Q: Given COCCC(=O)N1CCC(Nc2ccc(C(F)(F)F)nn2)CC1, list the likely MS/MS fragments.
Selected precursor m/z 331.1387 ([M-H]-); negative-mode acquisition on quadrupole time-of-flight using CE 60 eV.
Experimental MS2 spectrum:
68.9958 8 CF3-
74.0045 9
87.0047 5
93.0025 7
93.0141 6
94.0096 73
112.0003 37 C5F2N-
113.0216 3
114.0162 33 C5H2F2N-
120.0266 7
128.0510 7
134.0225 7
135.0180 3
140.0317 16
161.0334 62 C6H4F3N2-
162.0293 100 C5H3F3N3-
168.0381 4 C7H4F2N3-
183.0931 3
188.0443 25 C7H5F3N3-
245.1023 10 C10H12F3N4-
CCS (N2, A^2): 190.0
